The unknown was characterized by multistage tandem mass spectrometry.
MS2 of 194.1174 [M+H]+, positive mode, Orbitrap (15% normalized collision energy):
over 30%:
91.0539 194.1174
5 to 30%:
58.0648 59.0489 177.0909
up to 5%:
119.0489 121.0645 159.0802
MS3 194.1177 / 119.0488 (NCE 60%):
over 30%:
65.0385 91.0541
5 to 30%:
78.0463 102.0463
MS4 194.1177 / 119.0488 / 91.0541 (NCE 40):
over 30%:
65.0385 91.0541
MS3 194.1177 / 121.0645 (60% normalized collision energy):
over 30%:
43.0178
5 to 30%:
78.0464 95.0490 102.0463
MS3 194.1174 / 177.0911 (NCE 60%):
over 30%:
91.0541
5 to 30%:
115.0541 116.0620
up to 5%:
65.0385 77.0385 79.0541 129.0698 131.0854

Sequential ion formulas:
C11H16NO2+, minus H3N gives C11H13O2+
Q: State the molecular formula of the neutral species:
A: C11H15NO2
Q: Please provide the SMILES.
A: CC(C)(C(=O)O)C(N)c1ccccc1
